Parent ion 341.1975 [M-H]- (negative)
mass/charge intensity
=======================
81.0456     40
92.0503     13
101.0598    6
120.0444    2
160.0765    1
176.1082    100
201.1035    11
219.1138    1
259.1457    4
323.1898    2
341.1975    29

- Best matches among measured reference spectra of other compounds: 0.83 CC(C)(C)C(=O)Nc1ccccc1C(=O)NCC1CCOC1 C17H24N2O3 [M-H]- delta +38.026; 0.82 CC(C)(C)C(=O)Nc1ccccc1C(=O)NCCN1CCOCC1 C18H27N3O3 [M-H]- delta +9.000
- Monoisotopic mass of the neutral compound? 342.2056
- Neutral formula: C19H26N4O2
- Annotated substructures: amide, benzene ring, imidazole
- SMILES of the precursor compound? c1cnc(C)n1CCCNC(=O)c1ccccc1NC(=O)C(C)(C)C
- Instrument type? Bruker timsTOF Pro 2
- Energy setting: 40 eV
- Collision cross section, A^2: 202.6
